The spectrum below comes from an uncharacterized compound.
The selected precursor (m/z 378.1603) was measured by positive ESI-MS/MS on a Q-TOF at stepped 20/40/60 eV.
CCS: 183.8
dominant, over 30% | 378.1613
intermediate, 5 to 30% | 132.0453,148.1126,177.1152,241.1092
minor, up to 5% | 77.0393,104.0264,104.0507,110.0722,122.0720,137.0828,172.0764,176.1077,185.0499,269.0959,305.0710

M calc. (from [M+H]+): 378.1603 - 1.0073 = 377.1530 Da
The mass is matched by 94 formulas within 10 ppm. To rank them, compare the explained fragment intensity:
C17H21ClFN7 -0.2 ppm, 100%
C15H17F2N9O +1.6 ppm, 100%
C17H23N5O3S +2.3 ppm, 100%
C23H24NO2P -3.8 ppm, 100%
Although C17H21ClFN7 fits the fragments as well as C17H23N5O3S does, the formula is C17H23N5O3S (+2.3 ppm, RDBE 9).
Main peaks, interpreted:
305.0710 C13H13N4O3S+, loss of diethylamine (C4H11N)
148.1126 C10H14N+, loss of C7H10N4O3S
122.0720 C6H8N3+, loss of C11H16N2O3S
Matched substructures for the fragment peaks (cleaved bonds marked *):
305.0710 *C(=O)c1ccc(S(=O)(=O)NCc2nncn2C2CC2)cc1
122.0720 *Cc1nncn1C1CC1
Annotation: CCN(CC)C(=O)c1ccc(S(=O)(=O)NCc2nncn2C2CC2)cc1, C17H23N5O3S
